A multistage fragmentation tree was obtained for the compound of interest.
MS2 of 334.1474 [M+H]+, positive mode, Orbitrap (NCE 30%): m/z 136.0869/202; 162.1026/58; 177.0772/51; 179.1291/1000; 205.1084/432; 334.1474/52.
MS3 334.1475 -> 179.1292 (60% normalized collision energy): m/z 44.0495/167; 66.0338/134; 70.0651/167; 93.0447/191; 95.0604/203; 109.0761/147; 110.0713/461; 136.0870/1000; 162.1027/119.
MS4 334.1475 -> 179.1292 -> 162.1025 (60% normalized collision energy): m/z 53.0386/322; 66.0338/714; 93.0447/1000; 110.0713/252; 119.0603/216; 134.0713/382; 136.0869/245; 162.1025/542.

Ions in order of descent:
C16H18F2N5O+ -(C7H3F2NO)-> C9H15N4+ -(H3N)-> C9H12N3+
{"formula": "C16H17F2N5O", "smiles": "Cc1ccc(N2CCN(C(=O)Nc3cc(F)cc(F)c3)CC2)nn1"}
